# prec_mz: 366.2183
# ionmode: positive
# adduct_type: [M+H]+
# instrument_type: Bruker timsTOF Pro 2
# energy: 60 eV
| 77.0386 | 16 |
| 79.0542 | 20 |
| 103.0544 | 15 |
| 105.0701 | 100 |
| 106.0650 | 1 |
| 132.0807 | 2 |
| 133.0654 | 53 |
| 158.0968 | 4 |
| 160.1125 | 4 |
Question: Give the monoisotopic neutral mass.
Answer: 365.2103
Question: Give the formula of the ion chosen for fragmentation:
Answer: C22H28N3O2+
Question: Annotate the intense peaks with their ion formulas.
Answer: 160.1125 C11H14N+; 158.0968 C11H12N+; 133.0654 C9H9O+; 105.0701 C8H9+; 103.0544 C8H7+; 79.0542 C6H7+; 77.0386 C6H5+
Question: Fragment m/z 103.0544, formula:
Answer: C8H7+
Question: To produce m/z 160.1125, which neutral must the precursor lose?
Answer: C11H14N2O2
Question: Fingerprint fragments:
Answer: 77.0386 = phenyl
Question: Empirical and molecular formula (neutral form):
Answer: C22H27N3O2
Question: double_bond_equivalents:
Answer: 11
Question: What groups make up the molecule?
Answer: amide, aniline nitrogen, benzene ring, pyrrolidine
Question: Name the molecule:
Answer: 2-[(3,5-dimethylphenyl)formamido]-N-[(1-phenylpyrrolidin-3-yl)methyl]acetamide
Question: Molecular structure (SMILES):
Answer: Cc1cc(C)cc(C(=O)NCC(=O)NCC2CCN(c3ccccc3)C2)c1
